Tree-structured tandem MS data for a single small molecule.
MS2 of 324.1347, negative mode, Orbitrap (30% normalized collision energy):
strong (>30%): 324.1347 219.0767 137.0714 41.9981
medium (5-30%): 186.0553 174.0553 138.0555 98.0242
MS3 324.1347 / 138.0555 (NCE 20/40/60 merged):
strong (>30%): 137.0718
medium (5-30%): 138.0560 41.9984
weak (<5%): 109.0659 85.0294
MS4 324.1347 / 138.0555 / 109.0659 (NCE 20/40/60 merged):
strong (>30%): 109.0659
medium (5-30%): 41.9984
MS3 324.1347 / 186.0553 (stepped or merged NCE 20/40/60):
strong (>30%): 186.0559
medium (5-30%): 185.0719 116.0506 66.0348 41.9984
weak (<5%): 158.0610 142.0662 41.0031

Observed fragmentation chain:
C18H18N3O3-, minus C7H10N2O gives C11H8NO2-
Adduct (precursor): [M-H]-
What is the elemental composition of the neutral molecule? C18H19N3O3
Compound: 5-oxo-1-phenyl-N-(4,5,6,7-tetrahydro-2,1-benzoxazol-3-yl)pyrrolidine-3-carboxamide
Give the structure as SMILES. O=C1CC(C(=O)Nc2onc3c2CCCC3)CN1c1ccccc1
